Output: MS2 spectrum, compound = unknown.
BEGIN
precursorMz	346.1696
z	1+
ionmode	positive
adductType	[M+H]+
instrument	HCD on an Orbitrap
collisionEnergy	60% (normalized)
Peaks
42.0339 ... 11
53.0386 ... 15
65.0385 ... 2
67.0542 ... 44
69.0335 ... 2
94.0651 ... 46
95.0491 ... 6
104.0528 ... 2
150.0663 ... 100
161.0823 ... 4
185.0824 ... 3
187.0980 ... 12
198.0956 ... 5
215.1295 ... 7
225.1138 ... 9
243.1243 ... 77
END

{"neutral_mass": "345.1623", "precursor_ion": "C17H24N5OS+", "formula": "C17H23N5OS", "rdbe": "9", "groups": "amide, thioether, pyridine, piperidine, imidazole", "name": "4-(1-{3-methyl-3H-imidazo[4,5-b]pyridin-2-yl}piperidine-3-carbonyl)thiomorpholine", "smiles": "Cn1c(N2CCCC(C(=O)N3CCSCC3)C2)nc2cccnc21"}
